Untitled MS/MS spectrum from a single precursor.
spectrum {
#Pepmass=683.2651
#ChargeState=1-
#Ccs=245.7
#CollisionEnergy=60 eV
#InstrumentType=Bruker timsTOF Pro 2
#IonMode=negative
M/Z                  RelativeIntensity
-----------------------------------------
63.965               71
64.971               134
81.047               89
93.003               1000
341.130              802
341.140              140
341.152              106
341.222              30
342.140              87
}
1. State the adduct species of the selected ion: [2M-H]-
2. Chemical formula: C14H22N4O4S
3. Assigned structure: CN1C(=O)CCC(CNS(=O)(=O)C2COC2)C1c1cnn(C)c1
